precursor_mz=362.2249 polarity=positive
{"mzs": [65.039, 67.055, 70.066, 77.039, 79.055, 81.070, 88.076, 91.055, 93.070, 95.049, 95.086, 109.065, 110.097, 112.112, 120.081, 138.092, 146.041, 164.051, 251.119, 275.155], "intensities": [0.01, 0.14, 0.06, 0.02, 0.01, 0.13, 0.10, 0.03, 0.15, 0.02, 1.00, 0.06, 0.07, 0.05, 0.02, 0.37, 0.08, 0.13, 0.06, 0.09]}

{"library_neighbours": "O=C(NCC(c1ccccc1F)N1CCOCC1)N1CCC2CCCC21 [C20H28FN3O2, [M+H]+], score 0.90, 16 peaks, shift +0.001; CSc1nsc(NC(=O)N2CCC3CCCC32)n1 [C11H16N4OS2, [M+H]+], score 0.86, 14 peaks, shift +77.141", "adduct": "[M+H]+", "neutral_mass": "361.2166", "candidate_formulas": "C13H28FN9S (+1.1 ppm), C19H33ClFNO2 (-2.1 ppm), C20H28FN3O2 (+3.0 ppm), C10H26F3N9O2 (+4.1 ppm); 28 CHNOPSFCl formulas within 10 ppm", "formula": "C20H28FN3O2", "fragments": "138.092 C8H12NO+, 95.086 C7H11+, 93.070 C7H9+", "smiles": "O=C(NCC(c1ccccc1F)N1CCOCC1)N1CCC(C2CC2)C1", "instrument": "Bruker timsTOF Pro 2", "collision_energy": "40 eV", "ccs": "190.3"}
